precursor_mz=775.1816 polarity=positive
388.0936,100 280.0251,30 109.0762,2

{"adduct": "[2M+H]+", "neutral_mass": "387.0864", "formula": "C16H16F3N3O3S", "fragments": "280.0251 C10H9F3NO3S+", "rdbe": "9", "groups": "amide; benzene ring; pyrazole; trifluoromethyl", "smiles": "Cn1cc(C2CS(=O)CCN2C(=O)c2ccc(OC(F)(F)F)cc2)cn1", "name": "3-(1-methyl-1H-pyrazol-4-yl)-4-[4-(trifluoromethoxy)benzoyl]-1lambda4-thiomorpholin-1-one", "instrument": "Bruker timsTOF Pro 2", "collision_energy": "20 eV", "ccs": "267.4"}
